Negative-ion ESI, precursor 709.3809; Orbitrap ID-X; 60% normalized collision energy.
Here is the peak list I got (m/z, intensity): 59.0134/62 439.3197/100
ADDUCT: [M+HCOO]-
NEUTRAL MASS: 664.3823
FORMULA: C36H56O11
DIAGNOSTIC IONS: 59.0134 = acetate or sugar cross-ring ion
CLASS: Prenol lipids / Triterpenoids
NP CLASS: Terpenoids > Triterpenoids
GROUPS: carboxylic acid; ester; alcohol; glycoside
SMILES: CC1(C)CCC2(C(=O)OC3OC(CO)C(O)C(O)C3O)CCC3(C)C(=CCC4C5(C)CCC(O)C(C)(C(=O)O)C5CCC43C)C2C1O
NAME: Ilexhainanoside D
REPORTED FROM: Ilex hainanensis
